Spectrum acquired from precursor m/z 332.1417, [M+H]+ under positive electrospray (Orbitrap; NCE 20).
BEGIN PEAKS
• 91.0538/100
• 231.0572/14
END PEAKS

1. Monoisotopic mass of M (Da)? 331.1339
2. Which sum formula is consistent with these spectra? C19H22ClNO2
3. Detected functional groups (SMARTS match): secondary amine; benzene ring; aryl chloride
4. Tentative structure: c1cccc(COc2ccc(CNCC3CCCO3)cc2Cl)c1
